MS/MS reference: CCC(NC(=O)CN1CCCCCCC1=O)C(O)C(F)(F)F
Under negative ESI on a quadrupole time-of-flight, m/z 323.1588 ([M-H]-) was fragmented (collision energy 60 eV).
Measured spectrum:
strong	84.0088 [C3H2NO2-]	126.0923 [C7H12NO-]	68.9953 [CF3-]
medium	224.1170 [C11H16N2O3-]	156.1035 [C8H14NO2-]	112.0438	109.0612	143.0838 [C6H11N2O2-]	96.0818 [C6H10N-]
weak	84.0443 [C4H6NO-]
CCS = 171.0
